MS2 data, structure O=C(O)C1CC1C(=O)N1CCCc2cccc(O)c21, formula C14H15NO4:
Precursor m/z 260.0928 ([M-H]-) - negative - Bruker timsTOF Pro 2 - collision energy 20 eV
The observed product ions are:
m/z: 71.0130 Int.: 5 <C3H3O2->; m/z: 111.0079 Int.: 10 <C5H3O3->; m/z: 132.0816 Int.: 7 <C9H10N->; m/z: 148.0767 Int.: 100 <C9H10NO->; m/z: 160.0765 Int.: 67 <C10H10NO->; m/z: 160.1134 Int.: 2 <C11H14N->; m/z: 186.0924 Int.: 5 <C12H12NO->; m/z: 188.0718 Int.: 12 <C11H10NO2->; m/z: 188.1078 Int.: 13 <C12H14NO->; m/z: 216.1028 Int.: 5 <C13H14NO2->; m/z: 260.0930 Int.: 39 <C14H14NO4->
Collision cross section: 157.3
